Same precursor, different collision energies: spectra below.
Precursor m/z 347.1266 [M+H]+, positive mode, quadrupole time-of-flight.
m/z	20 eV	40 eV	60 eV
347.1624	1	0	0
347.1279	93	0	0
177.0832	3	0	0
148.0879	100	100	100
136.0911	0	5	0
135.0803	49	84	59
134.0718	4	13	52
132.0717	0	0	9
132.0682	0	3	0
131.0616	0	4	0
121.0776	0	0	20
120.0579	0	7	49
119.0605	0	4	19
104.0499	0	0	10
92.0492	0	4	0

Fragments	134.0718 C7H8N3+, 119.0605 C7H7N2+
Formula	C17H19ClN4O2
Smiles	O=C(CN1CCc2cncnc2C1)NCCOc1cccc(Cl)c1
Name	N-[2-(3-chlorophenoxy)ethyl]-2-{5H,6H,7H,8H-pyrido[3,4-d]pyrimidin-7-yl}acetamide
